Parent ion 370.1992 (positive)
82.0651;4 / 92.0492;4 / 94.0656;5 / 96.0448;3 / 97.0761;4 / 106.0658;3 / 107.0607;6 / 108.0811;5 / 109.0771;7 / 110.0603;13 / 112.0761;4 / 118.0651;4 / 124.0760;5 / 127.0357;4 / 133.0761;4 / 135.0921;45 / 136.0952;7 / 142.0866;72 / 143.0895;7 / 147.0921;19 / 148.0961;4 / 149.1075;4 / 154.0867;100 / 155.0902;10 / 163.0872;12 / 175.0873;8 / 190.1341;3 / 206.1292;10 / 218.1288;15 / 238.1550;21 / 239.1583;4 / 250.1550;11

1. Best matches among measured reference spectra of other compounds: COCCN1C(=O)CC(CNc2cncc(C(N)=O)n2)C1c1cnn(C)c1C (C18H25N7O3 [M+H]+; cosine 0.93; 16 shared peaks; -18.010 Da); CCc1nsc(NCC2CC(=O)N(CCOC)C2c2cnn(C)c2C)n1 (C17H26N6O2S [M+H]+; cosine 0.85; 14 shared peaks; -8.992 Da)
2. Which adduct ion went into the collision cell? [M+H]+
3. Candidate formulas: C18H23N7O2 (+1.6 ppm), C17H28ClN5O2 (-3.3 ppm), C14H29ClFN5O3 (-6.4 ppm), C16H33Cl2N3O2 (-8.3 ppm); 48 CHNOPSFCl formulas within 10 ppm
4. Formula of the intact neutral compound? C18H23N7O2
5. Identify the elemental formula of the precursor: C18H24N7O2+
6. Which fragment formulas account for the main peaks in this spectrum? 154.0867 C8H12NO2+, 142.0866 C7H12NO2+, 135.0921 C8H11N2+
7. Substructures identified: lactam, methoxy, nitrile, pyrazole
8. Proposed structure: COCCN1C(=O)CC(CNc2cnc(C#N)cn2)C1c1cnn(C)c1C
9. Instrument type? Bruker timsTOF Pro 2
10. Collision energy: 20/40/60 eV combined
11. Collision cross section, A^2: 191.9
